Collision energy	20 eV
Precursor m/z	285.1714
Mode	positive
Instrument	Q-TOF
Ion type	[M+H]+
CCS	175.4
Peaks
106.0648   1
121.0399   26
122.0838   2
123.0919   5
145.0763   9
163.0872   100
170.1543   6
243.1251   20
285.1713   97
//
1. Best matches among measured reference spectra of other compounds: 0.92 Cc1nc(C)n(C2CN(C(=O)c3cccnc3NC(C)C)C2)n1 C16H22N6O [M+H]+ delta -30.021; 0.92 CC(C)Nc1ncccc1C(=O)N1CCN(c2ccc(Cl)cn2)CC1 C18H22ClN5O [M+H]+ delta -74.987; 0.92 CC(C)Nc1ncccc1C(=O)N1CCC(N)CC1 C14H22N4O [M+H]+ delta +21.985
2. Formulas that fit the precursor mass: C16H20N4O (+1.5 ppm), C12H25FO6 (+2.1 ppm), C13H26F2O2S (+6.9 ppm); 17 CHNOPSFCl formulas within 10 ppm
3. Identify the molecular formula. C16H20N4O
4. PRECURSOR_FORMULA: C16H21N4O+
5. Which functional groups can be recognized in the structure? amide, pyridine
6. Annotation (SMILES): c1cc(C(C)NC(=O)c2cccnc2NC(C)C)ccn1
